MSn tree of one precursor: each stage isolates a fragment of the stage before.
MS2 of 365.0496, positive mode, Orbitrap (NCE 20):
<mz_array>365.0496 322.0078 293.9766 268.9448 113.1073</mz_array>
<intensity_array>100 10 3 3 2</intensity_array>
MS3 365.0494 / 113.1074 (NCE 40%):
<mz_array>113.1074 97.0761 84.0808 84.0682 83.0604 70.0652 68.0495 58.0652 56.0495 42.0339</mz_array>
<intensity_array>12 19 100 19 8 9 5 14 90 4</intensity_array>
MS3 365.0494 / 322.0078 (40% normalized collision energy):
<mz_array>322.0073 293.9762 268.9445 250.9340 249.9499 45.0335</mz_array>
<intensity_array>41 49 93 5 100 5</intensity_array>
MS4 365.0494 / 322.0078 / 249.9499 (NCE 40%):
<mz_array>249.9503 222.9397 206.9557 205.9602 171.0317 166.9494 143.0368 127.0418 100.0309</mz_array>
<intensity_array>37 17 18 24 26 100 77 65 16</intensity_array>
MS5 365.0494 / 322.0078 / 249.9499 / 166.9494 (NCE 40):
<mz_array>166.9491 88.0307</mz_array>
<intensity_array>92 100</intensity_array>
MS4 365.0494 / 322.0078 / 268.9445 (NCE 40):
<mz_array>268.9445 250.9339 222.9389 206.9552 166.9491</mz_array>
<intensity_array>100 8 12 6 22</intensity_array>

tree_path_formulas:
C16H18BrN2O3+, minus C10H5BrO3 gives C6H13N2+
C16H18BrN2O3+, minus C2H5N gives C14H13BrNO3+, minus C4H8O gives C10H5BrNO2+
Q: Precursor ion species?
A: [M+H]+
Q: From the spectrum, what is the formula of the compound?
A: C16H17BrN2O3
Q: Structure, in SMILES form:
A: CCN1CCN(C(=O)c2cc3cc(Br)ccc3oc2=O)CC1
